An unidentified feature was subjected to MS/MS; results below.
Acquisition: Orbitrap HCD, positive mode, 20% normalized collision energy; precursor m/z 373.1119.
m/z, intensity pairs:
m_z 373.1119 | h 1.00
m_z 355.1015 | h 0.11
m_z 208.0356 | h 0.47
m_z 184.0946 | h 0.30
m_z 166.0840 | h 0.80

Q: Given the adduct [M+H]+, what is the neutral mass? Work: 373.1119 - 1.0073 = 372.1046 Da.
Formula: C15H15F3N4O4, +0.2 ppm, RDBE 9 (one of 70 candidates at 5 ppm).
Subformula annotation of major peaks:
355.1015 C15H14F3N4O3+, loss of water (H2O)
184.0946 C7H13F3NO+, loss of C8H3N3O3
166.0840 C7H11F3N+, loss of C8H5N3O4
Structural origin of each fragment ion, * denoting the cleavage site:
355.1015 *CC1CN(C(=O)c2n[nH]c3ccc([N+](=O)[O-])cc23)CCC1C(F)(F)F
184.0946 *N1CCC(C(F)(F)F)C(CO)C1
166.0840 *CC1CN(*)CCC1C(F)(F)F
Structure: O=C(c1n[nH]c2ccc([N+](=O)[O-])cc12)N1CCC(C(F)(F)F)C(CO)C1 (C15H15F3N4O4).
